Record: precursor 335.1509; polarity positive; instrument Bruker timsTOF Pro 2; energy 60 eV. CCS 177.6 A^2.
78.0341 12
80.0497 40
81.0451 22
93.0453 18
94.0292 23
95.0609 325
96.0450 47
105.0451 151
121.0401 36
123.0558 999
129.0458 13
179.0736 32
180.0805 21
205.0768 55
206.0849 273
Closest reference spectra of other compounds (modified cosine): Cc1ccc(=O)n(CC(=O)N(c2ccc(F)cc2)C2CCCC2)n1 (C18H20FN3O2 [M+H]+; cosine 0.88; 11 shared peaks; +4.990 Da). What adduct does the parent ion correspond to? [M+H]+. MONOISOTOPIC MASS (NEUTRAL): 334.1430. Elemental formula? C19H18N4O2. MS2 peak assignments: 206.0849 C14H10N2+, 205.0768 C14H9N2+, 123.0558 C6H7N2O+, 121.0401 C6H5N2O+, 105.0451 C6H5N2+, 95.0609 C5H7N2+. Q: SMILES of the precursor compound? Cc1ccc(=O)n(CC(=O)Nc2ccccc2Nc2ccccc2)n1.
